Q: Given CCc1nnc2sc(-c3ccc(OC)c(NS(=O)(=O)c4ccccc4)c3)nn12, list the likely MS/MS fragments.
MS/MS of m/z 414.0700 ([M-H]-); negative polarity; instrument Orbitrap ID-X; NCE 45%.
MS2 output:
mz: 127.020 208.063 141.001 207.055 334.075 57.975 272.024
I(rel): 100 13 8 8 4 4 2
